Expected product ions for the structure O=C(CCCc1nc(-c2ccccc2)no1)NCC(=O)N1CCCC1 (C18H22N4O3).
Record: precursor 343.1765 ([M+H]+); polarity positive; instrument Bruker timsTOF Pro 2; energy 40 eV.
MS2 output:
LARGE, >30%	72.081 [C4H10N+] 119.061 [C7H7N2+] 129.103 [C6H13N2O+] 173.072 [C10H9N2O+] 187.087 [C11H11N2O+]
MEDIUM, 5-30%	84.081 [C5H10N+] 112.077 [C6H10NO+] 132.069 [C8H8N2+] 133.077 [C8H9N2+] 145.040 [C8H5N2O+] 161.072 [C9H9N2O+] 215.082 [C12H11N2O2+]
Collision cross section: 177.2
